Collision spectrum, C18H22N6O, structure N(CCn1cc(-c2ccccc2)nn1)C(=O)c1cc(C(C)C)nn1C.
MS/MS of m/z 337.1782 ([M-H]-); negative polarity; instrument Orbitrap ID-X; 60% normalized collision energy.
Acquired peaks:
41.014 ... 2
89.039 ... 18
116.050 ... 30
117.045 ... 87
144.056 ... 100
